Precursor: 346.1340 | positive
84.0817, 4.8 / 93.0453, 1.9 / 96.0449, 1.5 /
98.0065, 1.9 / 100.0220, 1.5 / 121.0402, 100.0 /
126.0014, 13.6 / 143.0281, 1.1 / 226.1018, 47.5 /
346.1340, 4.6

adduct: [M+H]+
neutral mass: 345.1259
candidate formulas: C11H22F2N3O5P (+0.6 ppm), C16H19N5O2S (+2.3 ppm), C15H24ClN3O2S (-3.0 ppm), C8H18ClF2N9O2 (+7.9 ppm), C10H24N3O8P (-9.8 ppm); 67 CHNOPSFCl formulas within 10 ppm
formula: C16H19N5O2S
groups: amide, urea, pyridine, piperidine, thiazole
smiles: Cc1ncsc1C(=O)NC1CCN(C(=O)Nc2ccncc2)CC1
instrument: Bruker timsTOF Pro 2
collision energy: 20/40/60 eV combined
ccs: 187.2
